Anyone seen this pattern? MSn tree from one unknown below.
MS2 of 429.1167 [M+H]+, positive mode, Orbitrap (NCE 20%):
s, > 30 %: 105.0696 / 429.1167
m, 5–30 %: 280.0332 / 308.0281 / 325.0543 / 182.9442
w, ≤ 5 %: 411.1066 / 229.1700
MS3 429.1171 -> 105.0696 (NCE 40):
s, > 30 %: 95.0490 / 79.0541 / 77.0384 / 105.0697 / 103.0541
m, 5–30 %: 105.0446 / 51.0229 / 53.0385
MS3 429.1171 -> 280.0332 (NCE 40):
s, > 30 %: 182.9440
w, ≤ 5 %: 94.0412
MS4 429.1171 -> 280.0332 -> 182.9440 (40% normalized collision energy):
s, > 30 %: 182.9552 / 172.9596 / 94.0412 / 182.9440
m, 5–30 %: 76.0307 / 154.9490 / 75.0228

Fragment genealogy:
C22H26BrN2O2+ -(C14H17BrN2O2)-> C8H9+
C22H26BrN2O2+ -(C9H11NO)-> C13H15BrNO+ -(C6H11N)-> C7H4BrO+
1. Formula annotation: C22H25BrN2O2
2. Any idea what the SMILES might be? Cc1ccccc1CNC(=O)C1(C)CCCN(C(=O)c2ccccc2Br)C1
